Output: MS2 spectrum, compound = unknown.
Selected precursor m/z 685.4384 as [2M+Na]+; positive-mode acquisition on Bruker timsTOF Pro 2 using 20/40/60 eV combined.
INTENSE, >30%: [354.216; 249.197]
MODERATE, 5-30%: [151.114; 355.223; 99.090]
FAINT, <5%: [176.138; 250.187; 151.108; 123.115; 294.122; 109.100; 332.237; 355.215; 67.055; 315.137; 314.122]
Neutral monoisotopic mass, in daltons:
331.2260
What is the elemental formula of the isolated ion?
C38H58N6NaO4+
Fragment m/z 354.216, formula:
C19H29N3NaO2+
Which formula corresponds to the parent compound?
C19H29N3O2
Groups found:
amide; tertiary amine; piperazine
Name:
1-[2,2-dimethyl-3-(2-methylprop-1-en-1-yl)cyclopropanecarbonyl]-4-[(5-methyl-1,2-oxazol-3-yl)methyl]piperazine
In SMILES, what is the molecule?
C1CN(Cc2cc(C)on2)CCN1C(=O)C1C(C=C(C)C)C1(C)C
